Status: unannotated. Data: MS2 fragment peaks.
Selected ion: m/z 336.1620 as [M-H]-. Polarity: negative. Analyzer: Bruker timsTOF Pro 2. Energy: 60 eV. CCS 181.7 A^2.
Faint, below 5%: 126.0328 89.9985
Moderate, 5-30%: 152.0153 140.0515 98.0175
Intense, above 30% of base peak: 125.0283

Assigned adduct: [M-H]-. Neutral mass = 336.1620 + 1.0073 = 337.1693 Da.
Of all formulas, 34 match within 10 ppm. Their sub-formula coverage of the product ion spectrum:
C18H24FNO4 +1.0 ppm, 100%
C21H23NO3 +4.4 ppm, 100%
C18H25ClFN3 -8.4 ppm, 98%
C14H20FN7O2 +9.0 ppm, 100%
The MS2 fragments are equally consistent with C18H24FNO4 and with C21H23NO3; C18H24FNO4 is the formula (+1.0 ppm, RDBE 7).
The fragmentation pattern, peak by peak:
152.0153 C7H3FNO2-, loss of C11H20O2
140.0515 C7H7FNO-, loss of C11H16O3
125.0283 C6H4FNO-, loss of C12H19O3
Our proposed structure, COc1cc(F)cc(NC(=O)C(C)(CC(=O)O)C2CCCCC2)c1, matches the formula C18H24FNO4.
